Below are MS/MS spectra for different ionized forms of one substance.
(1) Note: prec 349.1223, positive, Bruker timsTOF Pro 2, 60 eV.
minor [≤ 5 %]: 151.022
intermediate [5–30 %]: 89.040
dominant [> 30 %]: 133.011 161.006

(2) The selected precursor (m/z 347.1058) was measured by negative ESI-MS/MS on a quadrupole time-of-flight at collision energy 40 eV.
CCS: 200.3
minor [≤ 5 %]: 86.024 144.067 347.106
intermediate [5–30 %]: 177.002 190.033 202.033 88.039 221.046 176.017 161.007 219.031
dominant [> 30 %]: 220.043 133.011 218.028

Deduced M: 348.1150 from 349.1223 as [M+H]+, 348.1131 from 347.1058 as [M-H]-.
formula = C17H20N2O4S
fragments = from the [M+H]+ precursor, 161.006 C9H5OS+, 133.011 C8H5S+
smiles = CN(CC(=O)O)CC1CN(C(=O)c2ccc3sccc3c2)CCO1
name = 2-({[4-(1-benzothiophene-5-carbonyl)morpholin-2-yl]methyl}(methyl)amino)acetic acid
